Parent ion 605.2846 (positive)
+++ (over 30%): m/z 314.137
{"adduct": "[2M+Na]+", "formula": "C16H21NO4", "fragments": "314.137 C16H21NNaO4+", "rdbe": "7", "instrument": "Bruker timsTOF Pro 2", "collision_energy": "20 eV", "ccs": "244.5"}
